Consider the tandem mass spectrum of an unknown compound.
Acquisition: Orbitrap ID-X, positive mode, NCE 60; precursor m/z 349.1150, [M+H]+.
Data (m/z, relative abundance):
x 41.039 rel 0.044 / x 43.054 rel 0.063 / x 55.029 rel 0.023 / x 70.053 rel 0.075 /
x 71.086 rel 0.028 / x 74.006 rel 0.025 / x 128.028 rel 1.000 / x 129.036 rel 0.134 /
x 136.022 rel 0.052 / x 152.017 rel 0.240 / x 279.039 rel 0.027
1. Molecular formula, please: C16H20N4OS2
2. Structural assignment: CC(C)CCSc1nnc(Cn2c(=O)sc3ccccc32)n1C
